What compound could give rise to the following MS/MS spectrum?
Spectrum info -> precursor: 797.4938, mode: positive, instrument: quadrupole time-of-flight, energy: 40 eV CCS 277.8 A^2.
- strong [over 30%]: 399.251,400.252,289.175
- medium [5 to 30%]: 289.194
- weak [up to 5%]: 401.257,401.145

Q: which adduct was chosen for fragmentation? [2M+H]+. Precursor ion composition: C42H61N12O4+. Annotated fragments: 399.251 C21H31N6O2+; 289.175 C14H21N6O+. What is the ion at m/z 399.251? C21H31N6O2+. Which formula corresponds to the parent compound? C21H30N6O2. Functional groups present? amide, pyrrolidine, pyrazole. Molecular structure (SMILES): Cc1nn(C)c(C)c1-c1cc(C(=O)NC2CCN(C(=O)C3CCCCC3)C2)[nH]n1. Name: N-(1-cyclohexanecarbonylpyrrolidin-3-yl)-1',3',5'-trimethyl-1H,1'H-[3,4'-bipyrazole]-5-carboxamide.
